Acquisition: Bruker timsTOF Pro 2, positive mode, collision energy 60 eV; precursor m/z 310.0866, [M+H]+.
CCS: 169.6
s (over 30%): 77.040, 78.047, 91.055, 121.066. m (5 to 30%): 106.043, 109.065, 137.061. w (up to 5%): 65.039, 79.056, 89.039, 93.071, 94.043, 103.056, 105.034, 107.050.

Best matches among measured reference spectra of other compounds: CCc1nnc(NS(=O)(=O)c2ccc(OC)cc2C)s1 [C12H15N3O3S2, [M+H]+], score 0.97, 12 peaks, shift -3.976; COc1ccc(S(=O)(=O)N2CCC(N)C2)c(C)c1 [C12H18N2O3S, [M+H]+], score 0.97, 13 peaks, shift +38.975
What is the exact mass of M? 309.0783
Best-fit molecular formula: C13H15N3O4S
Ion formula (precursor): C13H16N3O4S+
Structural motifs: methoxy; sulfonamide; benzene ring
Output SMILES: COc1ccc(S(=O)(=O)Nc2nnc(C3CC3)o2)c(C)c1
